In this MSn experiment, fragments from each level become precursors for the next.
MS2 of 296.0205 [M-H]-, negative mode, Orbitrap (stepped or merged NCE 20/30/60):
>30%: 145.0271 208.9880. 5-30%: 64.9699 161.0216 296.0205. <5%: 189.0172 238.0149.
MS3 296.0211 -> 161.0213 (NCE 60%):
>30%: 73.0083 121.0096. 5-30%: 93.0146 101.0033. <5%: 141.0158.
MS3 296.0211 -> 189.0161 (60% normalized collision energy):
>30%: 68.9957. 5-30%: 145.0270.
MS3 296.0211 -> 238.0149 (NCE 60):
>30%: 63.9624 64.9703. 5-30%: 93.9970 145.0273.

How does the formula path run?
C10H9F3NO4S- -(C2H2O2)-> C8H7F3NO2S-
FORMULA	C10H10F3NO4S
SMILES	CN(CC(=O)O)S(=O)(=O)c1ccc(C(F)(F)F)cc1
